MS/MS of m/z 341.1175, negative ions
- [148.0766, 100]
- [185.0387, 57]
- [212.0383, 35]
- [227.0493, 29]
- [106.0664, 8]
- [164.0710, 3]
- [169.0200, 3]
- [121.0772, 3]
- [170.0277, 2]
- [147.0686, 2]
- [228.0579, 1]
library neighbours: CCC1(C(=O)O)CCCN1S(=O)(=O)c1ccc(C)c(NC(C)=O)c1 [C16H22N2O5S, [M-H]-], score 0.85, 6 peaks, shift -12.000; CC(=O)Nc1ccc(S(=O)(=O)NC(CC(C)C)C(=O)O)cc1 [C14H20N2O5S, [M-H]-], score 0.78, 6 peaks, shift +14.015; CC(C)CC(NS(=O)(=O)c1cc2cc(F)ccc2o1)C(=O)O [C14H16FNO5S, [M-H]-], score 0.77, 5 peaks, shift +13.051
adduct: [M-H]-
candidate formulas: C15H22N2O5S (-0.5 ppm), C13H16F2N6O3 (-1.2 ppm), C14H28FO2PS2 (-1.3 ppm), C18H27ClS2 (+1.5 ppm), C13H27O6PS (-5.3 ppm); 76 CHNOPSFCl formulas within 10 ppm
formula: C15H22N2O5S
fragments: 227.0493 C9H11N2O3S-, 212.0383 C9H10NO3S-, 185.0387 C7H9N2O2S-, 148.0766 C9H10NO-, 106.0664 C7H8N-
groups: carboxylic acid, amide, sulfonamide, benzene ring
smiles: CC(=O)Nc1cc(S(=O)(=O)NC(CC(C)C)C(=O)O)ccc1C
instrument: Bruker timsTOF Pro 2
collision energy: 40 eV
ccs: 177.4
